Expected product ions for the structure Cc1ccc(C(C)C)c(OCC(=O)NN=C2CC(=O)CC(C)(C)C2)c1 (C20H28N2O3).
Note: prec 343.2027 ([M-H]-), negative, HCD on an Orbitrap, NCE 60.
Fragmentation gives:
m/z	intensité	attribution
107.050	5	C7H7O-
123.081	6	C8H11O-
137.096	22	C9H13O-
149.096	100	C10H13O-
